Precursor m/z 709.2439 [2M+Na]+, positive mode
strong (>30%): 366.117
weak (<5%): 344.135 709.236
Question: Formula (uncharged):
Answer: C17H18FN5S
Question: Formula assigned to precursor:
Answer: C34H36F2N10NaS2+
Question: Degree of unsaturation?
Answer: 11
Question: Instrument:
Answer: Bruker timsTOF Pro 2
Question: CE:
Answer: 20/40/60 eV combined
Question: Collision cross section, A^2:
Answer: 254.7
